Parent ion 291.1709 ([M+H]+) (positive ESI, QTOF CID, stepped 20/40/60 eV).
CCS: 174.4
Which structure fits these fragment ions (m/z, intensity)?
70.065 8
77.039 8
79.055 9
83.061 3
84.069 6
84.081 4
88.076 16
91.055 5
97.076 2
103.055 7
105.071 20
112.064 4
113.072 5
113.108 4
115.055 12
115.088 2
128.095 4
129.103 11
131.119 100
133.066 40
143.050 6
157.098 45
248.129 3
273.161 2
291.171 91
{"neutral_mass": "290.1630", "diagnostic_ions": "77.039 = phenyl", "formula": "C16H22N2O3", "smiles": "O=C(N1CCN(CCO)CC1)C1(O)Cc2ccccc2C1", "name": "2-[4-(2-hydroxyethyl)piperazine-1-carbonyl]-2,3-dihydro-1H-inden-2-ol"}
